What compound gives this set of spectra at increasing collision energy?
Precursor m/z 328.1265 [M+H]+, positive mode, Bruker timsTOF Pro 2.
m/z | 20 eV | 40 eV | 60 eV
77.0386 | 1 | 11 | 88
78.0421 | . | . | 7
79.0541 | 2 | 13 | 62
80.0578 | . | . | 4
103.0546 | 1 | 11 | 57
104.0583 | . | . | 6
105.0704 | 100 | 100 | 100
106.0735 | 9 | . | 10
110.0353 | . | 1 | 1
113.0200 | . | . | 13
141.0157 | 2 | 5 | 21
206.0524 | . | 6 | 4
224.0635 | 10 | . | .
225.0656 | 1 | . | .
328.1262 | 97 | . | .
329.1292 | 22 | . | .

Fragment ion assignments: 141.0157 C7H3F2O+, 113.0200 C6H3F2+, 105.0704 C8H9+, 103.0546 C8H7+, 79.0541 C6H7+, 77.0386 C6H5+
Molecular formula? C18H15F2N3O
Annotation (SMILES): O=C(Nc1ccnn1CCc1ccccc1)c1ccc(F)cc1F
